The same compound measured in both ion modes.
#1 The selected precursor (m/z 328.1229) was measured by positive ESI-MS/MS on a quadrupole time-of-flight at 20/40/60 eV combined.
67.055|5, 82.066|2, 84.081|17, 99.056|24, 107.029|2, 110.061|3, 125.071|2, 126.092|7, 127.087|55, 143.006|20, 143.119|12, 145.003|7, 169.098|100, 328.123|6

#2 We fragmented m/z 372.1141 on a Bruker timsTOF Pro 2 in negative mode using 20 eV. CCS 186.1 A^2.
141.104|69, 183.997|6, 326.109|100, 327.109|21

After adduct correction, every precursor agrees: 327.1156 from 328.1229 as [M+H]+; 327.1159 from 372.1141 as [M+HCOO]-.
What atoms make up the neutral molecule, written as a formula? C15H19ClFN3O2
Major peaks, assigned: from the [M+H]+ precursor, 169.098 C8H13N2O2+, 143.006 C7H5ClF+, 127.087 C6H11N2O+, 99.056 C4H7N2O+, 84.081 C5H10N+
Please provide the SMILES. CC(=O)NC1CCN(C(=O)NCc2ccc(F)c(Cl)c2)CC1
